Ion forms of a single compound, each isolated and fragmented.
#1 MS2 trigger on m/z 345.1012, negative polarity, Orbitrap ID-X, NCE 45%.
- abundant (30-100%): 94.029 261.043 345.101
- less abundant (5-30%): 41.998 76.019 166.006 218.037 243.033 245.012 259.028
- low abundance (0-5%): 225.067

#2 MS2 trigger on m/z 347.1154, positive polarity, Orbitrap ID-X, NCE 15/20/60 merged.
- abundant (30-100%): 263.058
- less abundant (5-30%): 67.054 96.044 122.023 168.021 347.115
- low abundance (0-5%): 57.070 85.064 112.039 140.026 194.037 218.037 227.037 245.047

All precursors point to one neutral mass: 346.1085 from 345.1012 as [M-H]-, 346.1081 from 347.1154 as [M+H]+.
What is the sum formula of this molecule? C18H19ClN2O3
Annotate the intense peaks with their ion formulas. from the [M+H]+ precursor, 263.058 C13H12ClN2O2+; 168.021 C8H7ClNO+; 122.023 C6H4NO2+; 96.044 C5H6NO+; 67.054 C5H7+
Proposed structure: Cc1ccc(Cl)cc1NC(=O)c1ccc(OC2CCOCC2)nc1
